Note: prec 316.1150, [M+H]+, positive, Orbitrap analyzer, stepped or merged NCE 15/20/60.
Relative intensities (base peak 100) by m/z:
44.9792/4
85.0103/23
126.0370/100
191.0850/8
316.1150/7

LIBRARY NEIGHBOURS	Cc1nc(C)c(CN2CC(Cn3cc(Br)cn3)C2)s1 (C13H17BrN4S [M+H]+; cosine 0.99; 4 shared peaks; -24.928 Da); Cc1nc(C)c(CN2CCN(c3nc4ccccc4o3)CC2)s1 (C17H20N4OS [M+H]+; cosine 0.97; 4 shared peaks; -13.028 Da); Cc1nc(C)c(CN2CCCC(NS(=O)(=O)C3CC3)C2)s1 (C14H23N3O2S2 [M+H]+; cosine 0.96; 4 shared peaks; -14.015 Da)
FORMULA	C13H21N3O2S2
PRECURSOR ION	C13H22N3O2S2+
SMILES	Cc1nc(C)c(CN2CCN(S(=O)(=O)C3CC3)CC2)s1
